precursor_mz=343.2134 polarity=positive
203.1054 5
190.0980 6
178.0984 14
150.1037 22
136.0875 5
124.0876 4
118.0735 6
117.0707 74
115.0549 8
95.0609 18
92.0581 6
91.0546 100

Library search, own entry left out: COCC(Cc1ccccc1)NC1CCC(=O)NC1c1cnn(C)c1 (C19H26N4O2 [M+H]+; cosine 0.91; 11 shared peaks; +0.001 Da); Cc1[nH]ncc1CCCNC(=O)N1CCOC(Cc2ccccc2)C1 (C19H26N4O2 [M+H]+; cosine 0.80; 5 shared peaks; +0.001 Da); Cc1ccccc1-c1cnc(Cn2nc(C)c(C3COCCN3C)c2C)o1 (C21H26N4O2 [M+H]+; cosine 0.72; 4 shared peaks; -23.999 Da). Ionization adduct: [M+H]+. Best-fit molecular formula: C19H26N4O2. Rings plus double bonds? 9. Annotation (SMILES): COCC(Cc1ccccc1)NC1CCC(=O)NC1c1ccnn1C. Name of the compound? (5R,6R)-5-[(1-methoxy-3-phenylpropan-2-yl)amino]-6-(1-methyl-1H-pyrazol-5-yl)piperidin-2-one. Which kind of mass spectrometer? Bruker timsTOF Pro 2. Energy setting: 40 eV. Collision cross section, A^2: 179.7.
